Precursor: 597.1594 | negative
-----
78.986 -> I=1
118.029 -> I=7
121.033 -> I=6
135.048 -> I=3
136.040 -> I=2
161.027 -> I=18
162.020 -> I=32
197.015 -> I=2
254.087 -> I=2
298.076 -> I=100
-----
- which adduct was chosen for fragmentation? [2M-H]-
- Monoisotopic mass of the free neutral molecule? 299.0827
- What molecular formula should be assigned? C13H17NO5S
- Label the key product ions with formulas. 298.076 C13H16NO5S-; 162.020 C8H4NO3-; 161.027 C6H9O3S-; 121.033 C4H9O2S-; 118.029 C7H4NO-
- Structure, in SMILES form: CC(C)(C)S(=O)(=O)CC(=O)Nc1cccc(C(=O)O)c1
- Which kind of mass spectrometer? Bruker timsTOF Pro 2
- Energy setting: 20/40/60 eV combined
- CCS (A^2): 238.8
